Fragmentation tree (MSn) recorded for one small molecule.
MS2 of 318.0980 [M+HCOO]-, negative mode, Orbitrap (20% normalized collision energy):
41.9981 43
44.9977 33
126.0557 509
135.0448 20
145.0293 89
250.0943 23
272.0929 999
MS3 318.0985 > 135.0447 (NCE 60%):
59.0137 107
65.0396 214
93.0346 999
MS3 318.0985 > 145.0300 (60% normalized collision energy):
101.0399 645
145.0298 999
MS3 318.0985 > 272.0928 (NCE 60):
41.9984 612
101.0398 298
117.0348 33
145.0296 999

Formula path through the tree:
C16H16NO6- -(C7H11NO4)-> C9H5O2-
C16H16NO6- -(CH2O2)-> C15H14NO4-
1. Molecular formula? C15H15NO4
2. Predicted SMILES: O=C(NCC1(O)CCC1)c1cc(=O)c2ccccc2o1
